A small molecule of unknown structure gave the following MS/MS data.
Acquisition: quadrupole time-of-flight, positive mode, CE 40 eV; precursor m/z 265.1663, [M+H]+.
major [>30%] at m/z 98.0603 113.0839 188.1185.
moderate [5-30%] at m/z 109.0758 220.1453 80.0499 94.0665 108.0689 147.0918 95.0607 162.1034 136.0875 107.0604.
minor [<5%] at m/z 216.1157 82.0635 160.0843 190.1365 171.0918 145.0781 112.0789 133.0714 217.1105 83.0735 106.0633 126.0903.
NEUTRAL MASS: 264.1586
FRAGMENTS: 220.1453 C12H18N3O+; 188.1185 C11H14N3+; 109.0758 C6H9N2+; 98.0603 C5H8NO+; 80.0499 C5H6N+
NEUTRAL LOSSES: CH3NO (formamide (or NH3 + CO)) to 220.1453
FORMULA: C13H20N4O2
RDBE: 6
SMILES: C(c1ncc(C)cn1)N1CCCC1(COC)C(N)=O
